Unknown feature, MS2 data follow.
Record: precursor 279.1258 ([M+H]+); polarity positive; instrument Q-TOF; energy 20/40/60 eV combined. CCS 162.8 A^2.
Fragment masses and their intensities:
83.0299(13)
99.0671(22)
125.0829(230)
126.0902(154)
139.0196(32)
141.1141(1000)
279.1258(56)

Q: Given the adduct [M+H]+, what is the neutral mass? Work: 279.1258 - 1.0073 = 278.1185 Da.
formula_candidates=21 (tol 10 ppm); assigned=C13H15FN4O2; error=+2.2 ppm; rdbe=8
Observed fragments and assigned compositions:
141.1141 C6H13N4+, loss of C7H3FO2
139.0196 C7H4FO2+, loss of C6H12N4
Bond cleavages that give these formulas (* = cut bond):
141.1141 *Nc1nc(C(C)C)nn1C
139.0196 *C(=O)c1c(O)cccc1F
The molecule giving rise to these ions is CC(C)c1nc(NC(=O)c2c(O)cccc2F)n(C)n1 (C13H15FN4O2).
